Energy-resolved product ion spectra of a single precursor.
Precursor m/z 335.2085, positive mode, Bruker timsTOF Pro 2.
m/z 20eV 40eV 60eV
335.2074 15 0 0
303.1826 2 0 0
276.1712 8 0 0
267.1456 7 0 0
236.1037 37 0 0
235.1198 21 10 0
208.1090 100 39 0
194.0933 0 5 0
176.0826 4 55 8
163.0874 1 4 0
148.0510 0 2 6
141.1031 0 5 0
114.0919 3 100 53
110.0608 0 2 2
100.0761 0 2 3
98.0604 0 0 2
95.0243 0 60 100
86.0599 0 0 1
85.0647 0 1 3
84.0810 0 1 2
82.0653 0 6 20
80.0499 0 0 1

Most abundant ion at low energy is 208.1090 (C10H14N3O2+); at high energy it is 95.0243 (C4H3N2O+).
Which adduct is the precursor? [M+H]+
For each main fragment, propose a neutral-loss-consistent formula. 236.1037 C11H14N3O3+, 235.1198 C11H15N4O2+, 208.1090 C10H14N3O2+, 176.0826 C9H10N3O+, 114.0919 C6H12NO+, 95.0243 C4H3N2O+, 82.0653 C5H8N+
Neutral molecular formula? C17H26N4O3
Structure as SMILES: CNC(=O)C1(COC)CCCN1C(=O)c1ccnn1C1CCCC1
What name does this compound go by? 1-(1-cyclopentyl-1H-pyrazole-5-carbonyl)-2-(methoxymethyl)-N-methylpyrrolidine-2-carboxamide
